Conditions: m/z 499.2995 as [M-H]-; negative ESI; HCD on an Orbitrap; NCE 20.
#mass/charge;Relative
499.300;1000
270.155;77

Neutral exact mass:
500.3071
Which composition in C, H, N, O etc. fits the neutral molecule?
C21H40N8O6
Superclass/class:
Organic Polymers / Polypeptides
Canonical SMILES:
CC(O)C(N)C(=O)NC(CCCCN)C(=O)N1CCCC1C(=O)NC(CCCN=C(N)N)C(=O)O
Exam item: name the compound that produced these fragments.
Tuftsin
